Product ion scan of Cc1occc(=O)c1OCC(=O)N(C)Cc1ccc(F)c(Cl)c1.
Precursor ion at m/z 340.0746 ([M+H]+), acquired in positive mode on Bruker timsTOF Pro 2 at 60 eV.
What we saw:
107.0292 6
109.0290 20
139.0393 100
143.0062 29
CCS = 174.9
